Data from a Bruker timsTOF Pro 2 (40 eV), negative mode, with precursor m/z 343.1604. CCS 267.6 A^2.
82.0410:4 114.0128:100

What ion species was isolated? [M-H]-. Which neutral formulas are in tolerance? C14H27ClF2N2O3 (-0.4 ppm), C18H24N4OS (+1.7 ppm), C9H23F2N8O2P (+7.9 ppm); 49 CHNOPSFCl formulas within 10 ppm. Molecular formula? C18H24N4OS. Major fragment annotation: 114.0128 C3H4N3S-; 82.0410 C3H4N3-. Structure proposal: Cc1cc(C)cc(C2CCCN2C(=O)CCSc2nnc(C)[nH]2)c1.
